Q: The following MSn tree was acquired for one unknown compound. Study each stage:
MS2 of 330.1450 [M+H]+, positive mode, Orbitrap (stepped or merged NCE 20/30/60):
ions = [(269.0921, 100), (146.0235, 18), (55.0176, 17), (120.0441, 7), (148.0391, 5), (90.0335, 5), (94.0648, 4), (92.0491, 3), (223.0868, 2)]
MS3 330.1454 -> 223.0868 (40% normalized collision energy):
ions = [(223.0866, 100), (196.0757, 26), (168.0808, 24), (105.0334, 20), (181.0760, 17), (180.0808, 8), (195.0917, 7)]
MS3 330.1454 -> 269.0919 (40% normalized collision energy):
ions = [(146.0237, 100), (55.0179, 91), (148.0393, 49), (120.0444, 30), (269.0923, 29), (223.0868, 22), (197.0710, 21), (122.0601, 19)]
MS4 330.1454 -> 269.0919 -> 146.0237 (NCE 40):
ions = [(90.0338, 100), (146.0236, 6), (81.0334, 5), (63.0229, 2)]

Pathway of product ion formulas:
C17H20N3O4+ -(C3H9NO3)-> C14H11N2O+
C17H20N3O4+ -(C2H7NO)-> C15H13N2O3+ -(C7H9NO)-> C8H4NO2+
Which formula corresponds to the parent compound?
C17H19N3O4
Structure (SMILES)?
CON(C)C(=O)c1ccccc1NC(=O)c1noc2c1CCCC2
